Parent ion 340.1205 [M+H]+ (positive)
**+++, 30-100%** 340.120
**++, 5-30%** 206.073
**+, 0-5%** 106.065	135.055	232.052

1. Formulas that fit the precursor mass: C9H15F6N5O2 (+0.7 ppm), C19H18ClN3O (-1.8 ppm), C12H17F4N5S (-2.5 ppm); 32 CHNOPSFCl formulas within 5 ppm
2. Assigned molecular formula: C19H18ClN3O
3. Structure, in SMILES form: CCn1cc(-c2ccc(Cl)cc2)cc1C(=O)NCc1cccnc1
4. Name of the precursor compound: 4-(4-CHLOROPHENYL)-1-ETHYL-N-[(PYRIDIN-3-YL)METHYL]-1H-PYRROLE-2-CARBOXAMIDE
5. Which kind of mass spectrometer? Orbitrap ID-X
6. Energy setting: NCE 20
